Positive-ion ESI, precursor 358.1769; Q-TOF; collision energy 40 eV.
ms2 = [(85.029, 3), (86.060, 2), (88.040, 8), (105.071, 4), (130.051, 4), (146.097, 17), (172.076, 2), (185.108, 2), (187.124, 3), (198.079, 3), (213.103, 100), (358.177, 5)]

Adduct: [M+H]+
Formula: C19H23N3O4
Smiles: Cc1ccc(C)c(-n2ncc(C(=O)N3CCOC(CC(=O)O)C3)c2C)c1
